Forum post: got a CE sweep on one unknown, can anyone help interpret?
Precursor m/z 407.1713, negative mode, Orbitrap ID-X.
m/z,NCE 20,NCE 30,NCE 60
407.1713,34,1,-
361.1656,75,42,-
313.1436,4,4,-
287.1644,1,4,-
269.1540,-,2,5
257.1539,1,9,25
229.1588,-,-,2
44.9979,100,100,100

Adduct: [M+HCOO]-
Fragments: 361.1656 C20H25O6-; 257.1539 C17H21O2-; 44.9979 CHO2-
Formula: C20H26O6
Class: Lipids and lipid-like molecules > Prenol lipids
Smiles: C=C1C(=O)C23CC1CC(O)C2C12COC(O)C1C(C)(C)CCC2OC3=O
Name: Nodosin
Main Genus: Isodon
